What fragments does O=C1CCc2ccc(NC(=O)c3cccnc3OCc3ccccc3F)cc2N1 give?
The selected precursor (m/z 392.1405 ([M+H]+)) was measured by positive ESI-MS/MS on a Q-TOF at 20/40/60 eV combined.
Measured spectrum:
{83.029 3, 109.046 100, 122.024 11, 230.062 73, 374.131 8, 392.141 9}
